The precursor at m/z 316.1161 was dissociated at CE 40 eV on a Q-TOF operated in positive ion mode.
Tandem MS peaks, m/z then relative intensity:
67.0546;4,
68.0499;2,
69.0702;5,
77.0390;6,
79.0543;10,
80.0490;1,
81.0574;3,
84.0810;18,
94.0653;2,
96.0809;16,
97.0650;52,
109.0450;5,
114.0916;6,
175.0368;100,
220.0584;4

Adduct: [M+H-H2O]+
Formula: C15H18F3NO4
Smiles: O=C(Cc1ccc(OC(F)(F)F)cc1)NCC1(O)CCOCC1
